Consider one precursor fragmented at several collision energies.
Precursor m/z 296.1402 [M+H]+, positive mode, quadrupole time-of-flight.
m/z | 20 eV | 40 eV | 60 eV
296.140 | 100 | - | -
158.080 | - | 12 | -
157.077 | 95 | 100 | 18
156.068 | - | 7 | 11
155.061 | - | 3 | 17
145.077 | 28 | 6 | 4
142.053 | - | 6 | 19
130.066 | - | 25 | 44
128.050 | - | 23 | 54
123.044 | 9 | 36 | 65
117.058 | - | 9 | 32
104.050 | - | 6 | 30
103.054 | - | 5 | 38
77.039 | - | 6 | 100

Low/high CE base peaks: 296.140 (C17H18N3O2+) / 77.039 (C6H5+).
1. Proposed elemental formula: C17H17N3O2
2. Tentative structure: CCc1ccc(C(=O)NCc2cnn(-c3ccccc3)c2)o1
